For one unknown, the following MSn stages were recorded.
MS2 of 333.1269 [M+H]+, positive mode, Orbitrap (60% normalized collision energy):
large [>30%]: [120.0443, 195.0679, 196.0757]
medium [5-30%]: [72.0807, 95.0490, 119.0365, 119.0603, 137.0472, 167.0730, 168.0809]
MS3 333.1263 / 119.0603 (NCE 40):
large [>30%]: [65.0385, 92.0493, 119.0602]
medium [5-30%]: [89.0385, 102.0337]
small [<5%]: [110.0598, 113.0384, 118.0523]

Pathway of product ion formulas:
C17H21N2O3S+, minus C10H14O3S gives C7H7N2+
{"formula": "C17H20N2O3S", "smiles": "CCC(C)NC(=O)c1ccccc1NS(=O)(=O)c1ccccc1"}
